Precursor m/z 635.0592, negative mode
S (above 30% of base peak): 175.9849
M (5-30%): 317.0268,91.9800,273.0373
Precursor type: [2M-H]-
What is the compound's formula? C11H14N2O5S2
Peak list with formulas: 317.0268 C11H13N2O5S2-; 273.0373 C10H13N2O3S2-; 175.9849 C5H6NO2S2-; 91.9800 CH2NO2S-
Predicted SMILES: CNS(=O)(=O)c1csc(C(=O)N2CCC(C(=O)O)C2)c1
Which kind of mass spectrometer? Bruker timsTOF Pro 2
Which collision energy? 60 eV
Collision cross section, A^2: 241.7
